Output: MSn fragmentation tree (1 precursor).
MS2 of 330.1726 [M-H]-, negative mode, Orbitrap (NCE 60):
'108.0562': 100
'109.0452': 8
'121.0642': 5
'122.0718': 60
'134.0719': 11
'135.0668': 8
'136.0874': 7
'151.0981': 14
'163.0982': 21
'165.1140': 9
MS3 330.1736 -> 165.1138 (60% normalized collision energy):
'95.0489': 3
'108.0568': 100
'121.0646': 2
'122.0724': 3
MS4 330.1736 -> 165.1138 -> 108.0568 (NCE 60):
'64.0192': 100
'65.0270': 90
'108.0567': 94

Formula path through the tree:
C17H21FN5O- -(C9H8FNO)-> C8H13N4- -(C3H7N)-> C5H6N3-
Empirical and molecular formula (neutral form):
C17H22FN5O
Which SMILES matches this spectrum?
C1C(c2n[nH]c(C)n2)CCN1CC(=O)NCc1ccc(C)c(F)c1
